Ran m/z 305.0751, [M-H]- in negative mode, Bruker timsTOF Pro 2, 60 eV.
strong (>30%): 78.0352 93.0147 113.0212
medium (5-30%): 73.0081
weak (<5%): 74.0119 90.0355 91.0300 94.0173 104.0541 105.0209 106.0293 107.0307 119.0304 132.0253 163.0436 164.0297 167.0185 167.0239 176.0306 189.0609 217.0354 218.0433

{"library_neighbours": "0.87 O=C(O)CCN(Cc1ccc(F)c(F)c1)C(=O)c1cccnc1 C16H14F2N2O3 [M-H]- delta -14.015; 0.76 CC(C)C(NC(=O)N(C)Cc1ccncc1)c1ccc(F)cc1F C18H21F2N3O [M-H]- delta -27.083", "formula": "C15H12F2N2O3", "precursor_ion": "C15H11F2N2O3-", "groups": "carboxylic acid, amide, benzene ring, pyridine, aryl fluoride", "smiles": "CC(NC(=O)c1cccc(C(=O)O)n1)c1ccc(F)c(F)c1"}
